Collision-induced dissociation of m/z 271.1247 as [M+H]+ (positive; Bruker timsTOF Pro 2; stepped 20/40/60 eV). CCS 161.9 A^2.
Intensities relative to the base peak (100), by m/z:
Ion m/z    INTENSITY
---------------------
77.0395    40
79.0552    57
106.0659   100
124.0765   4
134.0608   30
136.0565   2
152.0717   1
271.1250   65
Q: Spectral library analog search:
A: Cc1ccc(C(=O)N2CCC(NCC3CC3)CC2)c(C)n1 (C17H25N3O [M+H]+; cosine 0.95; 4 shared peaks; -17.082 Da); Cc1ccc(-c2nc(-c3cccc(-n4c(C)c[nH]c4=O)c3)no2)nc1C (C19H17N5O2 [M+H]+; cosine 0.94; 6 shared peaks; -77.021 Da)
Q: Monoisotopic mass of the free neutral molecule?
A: 270.1168
Q: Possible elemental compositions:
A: C16H15FN2O (+2.2 ppm), C8H19FN4O3S (+4.6 ppm), C12H24Cl2O2 (+7.7 ppm), C9H12F2N8 (+7.9 ppm); 23 CHNOPSFCl formulas within 10 ppm
Q: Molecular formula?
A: C16H15FN2O
Q: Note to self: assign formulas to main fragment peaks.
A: 134.0608 C8H8NO+
Q: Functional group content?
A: amide, benzene ring, pyridine, aryl fluoride
Q: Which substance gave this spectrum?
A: 1-(6-ethylpyridine-2-carbonyl)-5-fluoro-2,3-dihydro-1H-indole
Q: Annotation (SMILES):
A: c1cc(CC)nc(C(=O)N2CCc3cc(F)ccc32)c1
